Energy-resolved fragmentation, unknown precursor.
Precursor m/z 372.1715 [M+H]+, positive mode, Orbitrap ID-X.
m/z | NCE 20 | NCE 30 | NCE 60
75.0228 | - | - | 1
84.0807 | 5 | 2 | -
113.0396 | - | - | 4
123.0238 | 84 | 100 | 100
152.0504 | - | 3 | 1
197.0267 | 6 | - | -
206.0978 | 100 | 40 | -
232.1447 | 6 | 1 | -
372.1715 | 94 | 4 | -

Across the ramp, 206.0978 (C12H13FNO+) is the base peak at the low end and 123.0238 (C7H4FO+) at the high end.
{"fragments": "206.0978 C12H13FNO+, 123.0238 C7H4FO+", "formula": "C20H22FN3O3", "smiles": "O=C(NC1CCN(C(=O)c2ccccc2F)CC1)c1onc2c1CCCC2"}
